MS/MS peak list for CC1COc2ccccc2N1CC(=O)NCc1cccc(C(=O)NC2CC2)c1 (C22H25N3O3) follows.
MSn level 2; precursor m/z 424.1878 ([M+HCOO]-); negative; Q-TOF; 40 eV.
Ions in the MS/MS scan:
<mass_to_charge>378.181 188.072 107.038 162.093 108.046 338.151 215.083 281.129</mass_to_charge>
<rel_int>100 68 38 33 26 23 23 20</rel_int>
